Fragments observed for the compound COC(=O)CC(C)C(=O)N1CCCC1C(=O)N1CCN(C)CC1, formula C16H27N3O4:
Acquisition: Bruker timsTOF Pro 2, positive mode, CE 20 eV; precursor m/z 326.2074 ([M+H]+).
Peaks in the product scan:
198.113  100 [C10H16NO3+]; 326.208  83 [C16H28N3O4+];
226.108  71 [C11H16NO4+]; 129.055  29 [C6H9O3+];
294.181  19 [C15H24N3O3+]; 70.065  16 [C4H8N+]
